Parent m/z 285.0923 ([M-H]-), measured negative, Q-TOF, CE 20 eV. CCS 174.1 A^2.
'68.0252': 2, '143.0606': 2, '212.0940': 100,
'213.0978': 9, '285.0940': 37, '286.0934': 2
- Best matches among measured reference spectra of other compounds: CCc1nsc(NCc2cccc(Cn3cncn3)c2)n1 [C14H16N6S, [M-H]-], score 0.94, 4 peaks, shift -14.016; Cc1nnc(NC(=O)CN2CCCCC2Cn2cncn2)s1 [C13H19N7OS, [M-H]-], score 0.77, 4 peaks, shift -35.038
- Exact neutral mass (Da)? 286.1001
- Formulas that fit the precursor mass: C20H14O2 (+0.7 ppm), C13H14N6S (-1.7 ppm), C15H15ClN4 (+3.7 ppm), C10H20FO6P (+5.0 ppm), C7H16F2N6O2S (-9.7 ppm); 40 CHNOPSFCl formulas within 10 ppm
- Chemical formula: C13H14N6S
- PRECURSOR_FORMULA: C13H13N6S-
- Which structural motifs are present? benzene ring
- Any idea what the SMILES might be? Cc1nsc(NCc2ccc(Cn3cncn3)cc2)n1
- Identified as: 3-methyl-N-({4-[(1H-1,2,4-triazol-1-yl)methyl]phenyl}methyl)-1,2,4-thiadiazol-5-amine
